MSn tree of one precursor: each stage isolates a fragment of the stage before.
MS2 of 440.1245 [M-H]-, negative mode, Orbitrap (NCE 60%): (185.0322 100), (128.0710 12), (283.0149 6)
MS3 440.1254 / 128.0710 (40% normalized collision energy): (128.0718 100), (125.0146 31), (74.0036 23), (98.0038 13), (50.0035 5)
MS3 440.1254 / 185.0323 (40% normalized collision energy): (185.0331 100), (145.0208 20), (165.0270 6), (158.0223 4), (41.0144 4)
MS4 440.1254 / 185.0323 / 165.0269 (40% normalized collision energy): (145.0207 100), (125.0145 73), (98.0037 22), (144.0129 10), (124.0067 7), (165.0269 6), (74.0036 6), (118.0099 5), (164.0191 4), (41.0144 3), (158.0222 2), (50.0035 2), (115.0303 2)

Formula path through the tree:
C20H21F3N3O3S-, minus C14H11F3N2OS gives C6H10NO2-
Q: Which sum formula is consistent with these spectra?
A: C20H22F3N3O3S
Q: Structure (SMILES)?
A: CCOC(=O)C1CCN(C(=O)Cc2csc(Nc3cccc(C(F)(F)F)c3)n2)CC1
